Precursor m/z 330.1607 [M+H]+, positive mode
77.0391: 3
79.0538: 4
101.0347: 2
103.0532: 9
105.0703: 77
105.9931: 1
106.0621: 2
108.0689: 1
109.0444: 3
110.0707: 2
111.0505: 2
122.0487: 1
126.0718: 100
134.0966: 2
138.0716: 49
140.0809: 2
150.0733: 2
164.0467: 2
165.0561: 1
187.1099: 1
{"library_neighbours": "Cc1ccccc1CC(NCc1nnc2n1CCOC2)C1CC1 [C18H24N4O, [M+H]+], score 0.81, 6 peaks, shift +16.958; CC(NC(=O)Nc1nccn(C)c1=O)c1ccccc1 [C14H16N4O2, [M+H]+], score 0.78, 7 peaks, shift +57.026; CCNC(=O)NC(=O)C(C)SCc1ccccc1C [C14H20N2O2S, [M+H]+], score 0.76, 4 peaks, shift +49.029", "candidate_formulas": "C18H20FN3O2 (-1.6 ppm), C20H24ClNO (-3.7 ppm), C16H25FNO3P (-6.6 ppm), C12H22F3N3O4 (-8.6 ppm); 40 CHNOPSFCl formulas within 10 ppm", "formula": "C18H20FN3O2", "precursor_ion": "C18H21FN3O2+", "groups": "amide; urea; benzene ring; aryl fluoride", "smiles": "Cc1ccc(CNC(=O)NCC(=O)Nc2cc(F)ccc2C)cc1", "name": "N-(5-fluoro-2-methylphenyl)-2-({[(4-methylphenyl)methyl]carbamoyl}amino)acetamide", "instrument": "Bruker timsTOF Pro 2", "collision_energy": "40 eV", "ccs": "249.6"}
